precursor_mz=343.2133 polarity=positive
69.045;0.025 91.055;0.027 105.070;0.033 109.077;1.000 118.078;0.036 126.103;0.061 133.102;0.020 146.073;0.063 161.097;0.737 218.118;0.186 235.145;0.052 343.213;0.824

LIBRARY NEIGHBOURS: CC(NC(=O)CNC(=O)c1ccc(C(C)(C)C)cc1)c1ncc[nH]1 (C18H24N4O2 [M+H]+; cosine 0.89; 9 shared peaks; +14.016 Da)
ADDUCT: [M+H]+
NEUTRAL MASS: 342.2056
CANDIDATE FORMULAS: C11H28ClFN8O (+0.5 ppm), C19H26N4O2 (+1.3 ppm), C11H30N6O4S (+3.2 ppm), C12H23FN10O (+5.8 ppm), C19H31FO2S (+9.2 ppm); 34 CHNOPSFCl formulas within 10 ppm
FORMULA: C19H26N4O2
FRAGMENTS: 218.118 C13H16NO2+; 161.097 C11H13O+; 109.077 C6H9N2+
GROUPS: amide; benzene ring; imidazole
SMILES: CC(C)(C)c1ccc(C(=O)NCC(=O)NC(C)(C)c2ncc[nH]2)cc1
INSTRUMENT: Bruker timsTOF Pro 2
COLLISION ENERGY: stepped 20/40/60 eV
CCS: 192.5
